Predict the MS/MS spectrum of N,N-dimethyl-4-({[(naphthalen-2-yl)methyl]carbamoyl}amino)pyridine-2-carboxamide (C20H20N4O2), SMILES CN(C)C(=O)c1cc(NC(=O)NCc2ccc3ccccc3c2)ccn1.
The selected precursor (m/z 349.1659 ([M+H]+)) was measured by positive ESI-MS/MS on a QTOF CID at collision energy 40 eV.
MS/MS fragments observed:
strong (>30%): 93.045 121.040 166.098
medium (5-30%): 119.025 141.071 147.020 192.077
weak (<5%): 233.106 259.087 276.113
Ion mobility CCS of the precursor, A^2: 186.3
